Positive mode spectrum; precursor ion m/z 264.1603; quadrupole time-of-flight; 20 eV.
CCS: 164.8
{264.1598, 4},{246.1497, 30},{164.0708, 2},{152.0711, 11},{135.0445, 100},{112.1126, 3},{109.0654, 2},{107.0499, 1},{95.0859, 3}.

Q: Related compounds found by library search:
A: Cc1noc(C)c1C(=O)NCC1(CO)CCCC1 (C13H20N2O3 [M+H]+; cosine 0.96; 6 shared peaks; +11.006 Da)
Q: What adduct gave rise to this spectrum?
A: [M+H]+
Q: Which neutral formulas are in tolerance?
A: C8H21N7OS (+0.7 ppm), C12H22FNO4 (-1.0 ppm), C15H21NO3 (+3.3 ppm), C10H22ClN5O (+6.6 ppm), C8H18FN7O2 (+9.2 ppm); 9 CHNOPSFCl formulas within 10 ppm
Q: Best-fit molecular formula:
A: C15H21NO3
Q: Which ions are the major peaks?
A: 246.1497 C15H20NO2+; 152.0711 C8H10NO2+; 135.0445 C8H7O2+; 112.1126 C7H14N+; 95.0859 C7H11+
Q: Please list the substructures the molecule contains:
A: amide; phenol; alcohol; benzene ring
Q: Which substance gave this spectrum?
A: N-(2-cyclopentyl-2-hydroxyethyl)-3-hydroxy-4-methylbenzamide
Q: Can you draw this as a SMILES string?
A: Cc1ccc(C(=O)NCC(O)C2CCCC2)cc1O
